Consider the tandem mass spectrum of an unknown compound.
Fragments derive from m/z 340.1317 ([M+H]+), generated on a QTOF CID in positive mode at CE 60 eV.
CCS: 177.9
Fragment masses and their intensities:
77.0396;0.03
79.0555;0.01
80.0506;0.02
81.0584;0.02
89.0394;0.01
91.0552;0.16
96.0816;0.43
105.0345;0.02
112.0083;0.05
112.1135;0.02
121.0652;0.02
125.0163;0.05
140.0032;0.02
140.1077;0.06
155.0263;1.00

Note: [M+H]+ assumed; M = 340.1317 - 1.0073 = 339.1244 Da.
Formula: C17H22ClNO4, +2.0 ppm, RDBE 7 (one of 60 candidates at 10 ppm).
Fragment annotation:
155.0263 C8H8ClO+, loss of C9H15NO3
140.1077 C8H14NO+, loss of C9H9ClO3
125.0163 C7H6Cl+, loss of C10H17NO4; chlorobenzyl
112.0083 C6H5Cl+, loss of C11H18NO4
96.0816 C6H10N+, loss of C11H13ClO4
91.0552 C7H7+, loss of C10H16ClNO4; benzyl/tropylium
Structure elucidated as C(CC1CCCN(C(=O)Cc2ccc(OC)cc2Cl)C1)C(=O)O; its formula is C17H22ClNO4.
Remember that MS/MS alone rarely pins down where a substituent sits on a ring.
